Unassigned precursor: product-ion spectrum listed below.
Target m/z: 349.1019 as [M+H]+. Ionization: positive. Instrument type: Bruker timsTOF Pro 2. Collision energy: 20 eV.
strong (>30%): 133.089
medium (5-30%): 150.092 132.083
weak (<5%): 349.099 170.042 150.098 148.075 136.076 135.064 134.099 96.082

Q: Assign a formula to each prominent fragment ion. 133.089 C9H11N+
Going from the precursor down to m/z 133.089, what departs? C8H7FNO3S
From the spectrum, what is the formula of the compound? C17H17FN2O3S
Proposed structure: CC(=O)Nc1cc(S(=O)(=O)Nc2ccc3c(c2)CCC3)ccc1F
What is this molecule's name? N-{5-[(2,3-dihydro-1H-inden-5-yl)sulfamoyl]-2-fluorophenyl}acetamide
